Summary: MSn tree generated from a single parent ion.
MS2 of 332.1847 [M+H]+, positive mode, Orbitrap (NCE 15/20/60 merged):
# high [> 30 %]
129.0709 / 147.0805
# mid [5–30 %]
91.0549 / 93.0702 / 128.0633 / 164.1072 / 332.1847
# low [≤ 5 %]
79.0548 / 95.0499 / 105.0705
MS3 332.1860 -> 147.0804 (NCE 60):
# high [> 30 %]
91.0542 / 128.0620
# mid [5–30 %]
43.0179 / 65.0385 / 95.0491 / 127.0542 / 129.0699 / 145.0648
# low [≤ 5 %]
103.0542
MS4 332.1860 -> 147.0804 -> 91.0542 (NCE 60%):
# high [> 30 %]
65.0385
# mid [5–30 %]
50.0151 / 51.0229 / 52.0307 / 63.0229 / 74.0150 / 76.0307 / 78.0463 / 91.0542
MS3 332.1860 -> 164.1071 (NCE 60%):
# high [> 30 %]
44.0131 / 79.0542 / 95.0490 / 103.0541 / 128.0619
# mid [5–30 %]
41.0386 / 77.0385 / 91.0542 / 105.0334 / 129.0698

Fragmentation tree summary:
C19H26NO4+ -(C9H15NO3)-> C10H11O+ -(C3H4O)-> C7H7+
C19H26NO4+ -(C9H12O3)-> C10H14NO+
{"formula": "C19H25NO4", "name": "8-[2-(propan-2-yl)benzamido]-5-oxaspiro[3.5]nonane-2-carboxylic acid", "smiles": "C1C(C(=O)O)CC12CC(NC(=O)c1ccccc1C(C)C)CCO2"}
